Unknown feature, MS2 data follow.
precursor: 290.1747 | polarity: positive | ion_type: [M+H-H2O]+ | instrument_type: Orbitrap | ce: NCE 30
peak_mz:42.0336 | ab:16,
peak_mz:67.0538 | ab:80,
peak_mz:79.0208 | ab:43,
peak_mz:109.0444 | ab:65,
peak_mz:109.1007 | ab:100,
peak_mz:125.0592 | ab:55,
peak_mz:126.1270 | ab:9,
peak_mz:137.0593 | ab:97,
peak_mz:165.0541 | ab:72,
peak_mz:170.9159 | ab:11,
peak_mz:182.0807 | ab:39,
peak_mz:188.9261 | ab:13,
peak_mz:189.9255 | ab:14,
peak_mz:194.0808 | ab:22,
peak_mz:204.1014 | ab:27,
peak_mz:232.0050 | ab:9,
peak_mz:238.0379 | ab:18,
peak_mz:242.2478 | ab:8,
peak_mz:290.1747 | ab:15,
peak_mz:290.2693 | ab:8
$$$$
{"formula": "C17H25NO4", "rdbe": "6", "groups": "amide; alcohol; methoxy; benzene ring", "smiles": "C(=O)(COc1cccc(OC)c1)NCC(O)C1CCCCC1"}
